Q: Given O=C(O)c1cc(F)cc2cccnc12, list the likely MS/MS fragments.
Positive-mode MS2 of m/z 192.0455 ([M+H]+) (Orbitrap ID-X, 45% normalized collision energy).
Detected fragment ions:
# High [above 30% of base peak]
146.0402 [C9H5FN+], 164.0508 [C9H7FNO+], 174.0353 [C10H5FNO+], 192.0457 [C10H7FNO2+]
# Low [below 5%]
144.0446 [C9H6NO+], 126.0339 [C9H4N+]
